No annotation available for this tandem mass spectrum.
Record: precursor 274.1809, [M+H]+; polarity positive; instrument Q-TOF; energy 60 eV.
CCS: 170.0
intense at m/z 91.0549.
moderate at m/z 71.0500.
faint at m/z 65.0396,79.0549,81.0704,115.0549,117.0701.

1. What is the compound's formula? C17H23NO2
2. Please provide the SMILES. O=C(NC1CCC(Cc2ccccc2)C1)C1CCCO1
